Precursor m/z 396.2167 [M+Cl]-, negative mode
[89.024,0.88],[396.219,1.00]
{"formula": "C19H31N5O2", "smiles": "O=C(NC1CCOC2(CCCCC2)C1)N1CCCC(Cn2ccnn2)C1", "instrument": "Orbitrap ID-X", "collision_energy": "15% (normalized)"}
